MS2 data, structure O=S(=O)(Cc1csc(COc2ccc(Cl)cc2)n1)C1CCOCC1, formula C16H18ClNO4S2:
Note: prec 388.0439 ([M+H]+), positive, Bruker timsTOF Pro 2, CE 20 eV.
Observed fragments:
Intense, above 30% of base peak | 238.0097 [C11H9ClNOS+] 261.0494 388.0448 [C16H19ClNO4S2+]
Moderate, 5-30% | 83.0502 [C5H7O+] 196.0794 240.0238 [C11H11ClNOS+] 260.0417 [C10H14NO3S2+] 303.9873 [C11H11ClNO3S2+]
Faint, below 5% | 111.0145 [C5H5NS+] 112.0221 [C5H6NS+] 133.0327 [C5H9O2S+]
Ion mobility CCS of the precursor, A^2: 190.7
